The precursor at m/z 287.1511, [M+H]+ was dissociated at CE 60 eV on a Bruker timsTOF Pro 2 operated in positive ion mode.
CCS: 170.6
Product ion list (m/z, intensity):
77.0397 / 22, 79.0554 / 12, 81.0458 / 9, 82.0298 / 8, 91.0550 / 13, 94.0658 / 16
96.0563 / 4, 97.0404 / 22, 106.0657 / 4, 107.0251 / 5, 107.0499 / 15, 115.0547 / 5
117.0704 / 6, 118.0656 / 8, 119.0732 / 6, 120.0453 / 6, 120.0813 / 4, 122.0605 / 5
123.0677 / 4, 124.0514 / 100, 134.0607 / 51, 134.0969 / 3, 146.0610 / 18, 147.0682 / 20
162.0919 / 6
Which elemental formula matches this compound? C15H18N4O2. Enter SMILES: Cc1ccc2c(c1)OC(C)CN2C(=O)c1cnn(C)c1N.
